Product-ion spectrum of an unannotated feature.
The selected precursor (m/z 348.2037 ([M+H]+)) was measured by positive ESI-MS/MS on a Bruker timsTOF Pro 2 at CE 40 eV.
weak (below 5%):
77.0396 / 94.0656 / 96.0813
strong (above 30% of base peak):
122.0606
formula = C17H25N5O3
smiles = Cc1ccc(C(=O)NCC2CC(c3nn(C)c(=O)n3C)CC2O)n1C
